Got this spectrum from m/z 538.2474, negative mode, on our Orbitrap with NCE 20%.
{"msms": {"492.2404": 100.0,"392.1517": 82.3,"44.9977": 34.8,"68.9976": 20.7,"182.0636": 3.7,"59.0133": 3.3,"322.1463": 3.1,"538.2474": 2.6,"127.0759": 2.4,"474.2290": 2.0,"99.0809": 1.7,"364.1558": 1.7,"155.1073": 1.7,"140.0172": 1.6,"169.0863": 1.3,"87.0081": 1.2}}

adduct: [M+HCOO]-
neutral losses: CH2O2 (formic acid from the adduct) to 492.2404
formula: C26H39NO6S
class: Macrolides and analogues / Epothilones and analogues
smiles: CC(=Cc1csc(C)n1)C1CC2OC2CCCC(C)C(O)C(C)C(=O)C(C)(C)C(O)CC(=O)O1
name: Epothilone A
reported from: Sorangium cellulosum
